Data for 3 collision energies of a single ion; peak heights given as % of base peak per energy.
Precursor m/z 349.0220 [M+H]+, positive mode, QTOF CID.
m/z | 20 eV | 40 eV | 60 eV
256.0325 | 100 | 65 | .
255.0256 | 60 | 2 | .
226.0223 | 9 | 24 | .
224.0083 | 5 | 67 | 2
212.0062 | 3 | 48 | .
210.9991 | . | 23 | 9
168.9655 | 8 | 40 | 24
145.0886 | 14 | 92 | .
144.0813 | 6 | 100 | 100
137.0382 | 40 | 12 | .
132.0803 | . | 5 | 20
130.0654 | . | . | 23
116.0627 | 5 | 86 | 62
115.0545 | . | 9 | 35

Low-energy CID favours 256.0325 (C11H15BrNO+), whereas high-energy CID favours 144.0813 (C10H10N+).
1. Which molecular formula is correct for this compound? C12H17BrN2O3S
2. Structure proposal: CNS(=O)(=O)N1CCOC(c2ccc(Br)cc2)C1C
